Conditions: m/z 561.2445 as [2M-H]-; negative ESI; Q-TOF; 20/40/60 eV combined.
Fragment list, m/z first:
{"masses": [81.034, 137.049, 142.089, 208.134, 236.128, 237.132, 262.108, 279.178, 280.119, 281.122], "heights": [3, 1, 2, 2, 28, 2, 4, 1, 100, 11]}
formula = C14H19NO5
smiles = Cc1occc1C(=O)NCC1(CC(=O)O)CCOCC1
